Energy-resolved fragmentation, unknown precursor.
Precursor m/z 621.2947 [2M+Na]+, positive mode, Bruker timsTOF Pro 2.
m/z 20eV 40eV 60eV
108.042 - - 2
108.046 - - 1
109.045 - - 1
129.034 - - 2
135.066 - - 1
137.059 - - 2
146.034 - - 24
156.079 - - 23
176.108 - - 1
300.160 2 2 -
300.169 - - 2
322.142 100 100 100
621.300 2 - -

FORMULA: C18H21NO3
SMILES: COc1ccc(OCC(=O)N(c2ccccc2)C(C)C)cc1
